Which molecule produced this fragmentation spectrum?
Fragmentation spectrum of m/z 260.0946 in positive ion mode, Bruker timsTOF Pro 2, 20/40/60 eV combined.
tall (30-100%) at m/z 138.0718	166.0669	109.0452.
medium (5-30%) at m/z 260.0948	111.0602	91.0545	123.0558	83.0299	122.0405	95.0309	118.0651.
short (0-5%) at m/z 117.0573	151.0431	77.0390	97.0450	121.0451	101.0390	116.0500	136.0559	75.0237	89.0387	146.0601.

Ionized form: [M+H]+
Top-ranked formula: C12H10FN5O
SMILES: Cc1ccc(NC(=O)Cn2cnnc2C#N)cc1F
